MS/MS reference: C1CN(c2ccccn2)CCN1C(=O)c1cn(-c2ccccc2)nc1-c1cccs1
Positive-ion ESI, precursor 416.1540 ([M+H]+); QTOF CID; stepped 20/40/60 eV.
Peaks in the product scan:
mass/charge, rel. int., assignment
77.0388, 0.057, C6H5+
104.0499, 0.105, C7H6N+
122.0065, 0.034, 
150.0016, 0.051, 
197.0430, 0.077, 
253.0440, 1.000, C14H9N2OS+
255.0416, 0.060, 
416.1548, 0.176, C23H22N5OS+
CCS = 198.8
